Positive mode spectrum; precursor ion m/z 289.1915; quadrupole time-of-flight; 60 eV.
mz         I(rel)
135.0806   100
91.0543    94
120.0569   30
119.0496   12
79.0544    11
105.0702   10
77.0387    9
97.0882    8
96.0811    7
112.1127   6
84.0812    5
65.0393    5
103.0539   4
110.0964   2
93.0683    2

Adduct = [M+H-H2O]+
Formula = C17H26N2O3
Smiles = COc1ccc(CNC(=O)N2CCCC2C(C)(C)O)cc1C
